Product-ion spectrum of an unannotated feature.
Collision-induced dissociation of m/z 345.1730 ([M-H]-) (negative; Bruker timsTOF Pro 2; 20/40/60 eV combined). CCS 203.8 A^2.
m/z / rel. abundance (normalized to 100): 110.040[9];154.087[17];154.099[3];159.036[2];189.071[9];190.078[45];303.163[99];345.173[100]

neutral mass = 346.1805
formula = C18H23FN4O2
rdbe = 9
smiles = c1cc(F)cc(-n2nc(NC(=O)C(CC(C)C)NC(C)=O)cc2C)c1
name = (2S)-2-acetamido-N-[1-(3-fluorophenyl)-5-methyl-1H-pyrazol-3-yl]-4-methylpentanamide
